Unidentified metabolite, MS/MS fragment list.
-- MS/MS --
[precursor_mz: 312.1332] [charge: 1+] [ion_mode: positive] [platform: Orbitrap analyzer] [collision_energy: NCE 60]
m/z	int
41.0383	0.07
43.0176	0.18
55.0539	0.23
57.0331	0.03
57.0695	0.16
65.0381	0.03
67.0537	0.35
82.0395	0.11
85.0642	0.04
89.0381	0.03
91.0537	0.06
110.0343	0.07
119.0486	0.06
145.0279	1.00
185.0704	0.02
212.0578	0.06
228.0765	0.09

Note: [M+H]+ assumed; M = 312.1332 - 1.0073 = 311.1259 Da.
Note: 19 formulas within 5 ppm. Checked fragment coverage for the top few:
C11H18N7O2P -0.1 ppm, 100%
C12H18ClN7O -0.7 ppm, 99%
C10H14FN9O2 +1.5 ppm, 100%
C17H17N3O3 -3.4 ppm, 100%
C8H19FN7O3P -3.8 ppm, 94%
Tie-break: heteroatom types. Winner C17H17N3O3 (-3.4 ppm, RDBE 11); runner-up C11H18N7O2P needs more element kinds.
Interpreting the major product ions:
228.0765 C12H10N3O2+, loss of C5H8O
145.0279 C9H5O2+, loss of C8H13N3O
110.0343 C4H4N3O+, loss of C13H14O2
82.0395 C3H4N3+, loss of C14H14O3
67.0537 C5H7+, loss of C12H11N3O3
57.0695 C4H9+, loss of C13H9N3O3; butyl cation
55.0539 C4H7+, loss of C13H11N3O3
43.0176 C2H3O+, loss of C15H15N3O2
41.0383 C3H5+, loss of C14H13N3O3
Formula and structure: C17H17N3O3; O=C(Nc1cnn(C2CCOCC2)c1)c1cc2ccccc2o1
